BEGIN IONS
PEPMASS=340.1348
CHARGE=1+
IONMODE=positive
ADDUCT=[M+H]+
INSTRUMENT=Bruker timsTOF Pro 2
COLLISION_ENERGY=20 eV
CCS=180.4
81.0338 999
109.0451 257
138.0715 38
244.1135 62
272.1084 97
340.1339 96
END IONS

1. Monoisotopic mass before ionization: 339.1271
2. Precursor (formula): C20H19FNO3+
3. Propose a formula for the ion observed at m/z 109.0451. C7H6F+
4. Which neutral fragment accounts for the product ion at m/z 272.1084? C4H4O
5. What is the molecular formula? C20H18FNO3
6. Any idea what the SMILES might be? O=C(COc1ccccc1)N(Cc1ccc(F)cc1)Cc1ccco1
7. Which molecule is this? N-[(4-fluorophenyl)methyl]-N-[(furan-2-yl)methyl]-2-phenoxyacetamide
